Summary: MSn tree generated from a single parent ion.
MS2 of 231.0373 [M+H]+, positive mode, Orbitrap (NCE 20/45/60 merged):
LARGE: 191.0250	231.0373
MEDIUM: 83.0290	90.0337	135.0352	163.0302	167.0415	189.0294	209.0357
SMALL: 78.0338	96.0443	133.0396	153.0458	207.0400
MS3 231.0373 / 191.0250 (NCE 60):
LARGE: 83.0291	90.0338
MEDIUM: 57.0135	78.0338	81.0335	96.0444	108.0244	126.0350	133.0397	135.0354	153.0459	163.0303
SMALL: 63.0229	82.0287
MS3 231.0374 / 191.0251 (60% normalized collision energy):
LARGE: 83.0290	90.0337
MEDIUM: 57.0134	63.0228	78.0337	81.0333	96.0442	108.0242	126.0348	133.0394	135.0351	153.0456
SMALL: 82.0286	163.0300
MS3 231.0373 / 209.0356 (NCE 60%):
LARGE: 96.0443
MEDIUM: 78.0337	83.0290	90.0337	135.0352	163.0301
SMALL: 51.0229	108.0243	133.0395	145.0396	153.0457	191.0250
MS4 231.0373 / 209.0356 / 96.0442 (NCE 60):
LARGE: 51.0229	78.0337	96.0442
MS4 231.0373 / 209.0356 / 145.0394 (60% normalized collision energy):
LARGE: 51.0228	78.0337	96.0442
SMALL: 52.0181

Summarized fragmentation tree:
C9H6F3N2O2+, minus F2H2 gives C9H4FN2O2+
C9H6F3N2O2+, minus F2H2 gives C9H4FN2O2+
Molecular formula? C9H5F3N2O2. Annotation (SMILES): O=C(O)c1c(C(F)(F)F)nc2ccccn12. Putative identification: 2-(trifluoromethyl)imidazo[1,2-a]pyridine-3-carboxylic acid.
